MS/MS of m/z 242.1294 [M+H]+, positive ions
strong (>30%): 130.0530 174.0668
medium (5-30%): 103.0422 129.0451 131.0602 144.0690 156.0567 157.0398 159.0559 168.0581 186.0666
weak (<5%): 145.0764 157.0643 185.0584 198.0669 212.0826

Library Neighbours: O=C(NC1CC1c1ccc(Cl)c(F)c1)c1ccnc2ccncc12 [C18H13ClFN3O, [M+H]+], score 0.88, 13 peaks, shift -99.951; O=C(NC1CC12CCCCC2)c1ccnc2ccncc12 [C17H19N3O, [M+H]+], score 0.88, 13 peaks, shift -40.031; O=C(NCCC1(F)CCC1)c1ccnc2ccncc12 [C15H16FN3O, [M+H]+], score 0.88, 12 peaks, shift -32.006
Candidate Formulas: C14H15N3O (+2.5 ppm), C13H20ClNO (-5.1 ppm), C8H17F2N3O3 (-6.9 ppm), C9H21FNO3P (-9.1 ppm); 11 CHNOPSFCl formulas within 10 ppm
Formula: C14H15N3O
Name: N-[(1S)-2,2-dimethylcyclopropyl]-1,6-naphthyridine-4-carboxamide
Smiles: CC1(C)CC1NC(=O)c1ccnc2ccncc12
Instrument: Bruker timsTOF Pro 2
Collision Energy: 40 eV
Ccs: 160.2
